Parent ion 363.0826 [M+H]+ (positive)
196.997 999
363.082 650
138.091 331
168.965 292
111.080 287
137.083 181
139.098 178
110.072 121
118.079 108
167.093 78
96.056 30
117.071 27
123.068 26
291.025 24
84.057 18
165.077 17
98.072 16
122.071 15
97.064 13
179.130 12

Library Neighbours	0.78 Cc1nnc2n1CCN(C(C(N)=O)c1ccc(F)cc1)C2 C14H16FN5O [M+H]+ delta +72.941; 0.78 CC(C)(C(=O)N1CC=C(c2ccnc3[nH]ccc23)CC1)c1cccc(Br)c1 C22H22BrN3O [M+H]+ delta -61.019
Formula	C16H19BrN4O
Fragments	196.997 C9H10Br+, 139.098 C6H11N4+, 137.083 C6H9N4+, 111.080 C7H11O+, 110.072 C5H8N3+
Groups	amide, benzene ring, aryl bromide
Smiles	Cc1nc2n(n1)CCN(C(=O)C(C)(C)c1cccc(Br)c1)C2
Instrument	Bruker timsTOF Pro 2
Collision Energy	40 eV
Ccs	169.1
